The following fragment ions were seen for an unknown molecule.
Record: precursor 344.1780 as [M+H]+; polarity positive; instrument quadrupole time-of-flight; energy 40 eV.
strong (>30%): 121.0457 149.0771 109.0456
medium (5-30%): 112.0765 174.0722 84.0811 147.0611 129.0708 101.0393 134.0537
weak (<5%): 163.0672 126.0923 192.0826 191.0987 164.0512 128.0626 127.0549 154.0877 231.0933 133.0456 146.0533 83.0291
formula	C19H22FN3O2
rdbe	10
smiles	CC(=O)N1CCCC(c2nc(C3(c4ccc(F)cc4)CCC3)no2)C1
